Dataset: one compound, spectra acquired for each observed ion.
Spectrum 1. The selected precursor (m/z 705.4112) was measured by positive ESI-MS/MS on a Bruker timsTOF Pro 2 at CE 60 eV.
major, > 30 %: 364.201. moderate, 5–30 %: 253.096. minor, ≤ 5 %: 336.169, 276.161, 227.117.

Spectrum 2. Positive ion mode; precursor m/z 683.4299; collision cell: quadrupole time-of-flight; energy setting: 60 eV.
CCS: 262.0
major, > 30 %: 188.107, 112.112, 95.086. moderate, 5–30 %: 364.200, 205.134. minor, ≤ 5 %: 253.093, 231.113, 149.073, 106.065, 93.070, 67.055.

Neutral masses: 341.2110 from 705.4112 as [2M+Na]+, 341.2113 from 683.4299 as [2M+H]+.
What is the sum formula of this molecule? C20H27N3O2. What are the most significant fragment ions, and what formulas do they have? from the [2M+H]+ precursor, 205.134 C12H17N2O+; 188.107 C12H14NO+; 112.112 C7H14N+; 95.086 C7H11+. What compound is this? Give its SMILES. O=C(NCc1cccc(NC(=O)C2CCC2)c1)NCC1CC=CCC1.
